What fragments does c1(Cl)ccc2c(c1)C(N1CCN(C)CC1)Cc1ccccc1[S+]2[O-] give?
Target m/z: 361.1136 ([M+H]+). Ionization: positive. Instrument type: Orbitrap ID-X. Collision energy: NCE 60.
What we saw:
[44.049,3]
[58.065,27]
[99.091,7]
[101.107,46]
[177.070,4]
[178.078,27]
[208.034,3]
[209.042,19]
[212.039,100]
[213.047,9]
[244.011,55]
[261.014,9]
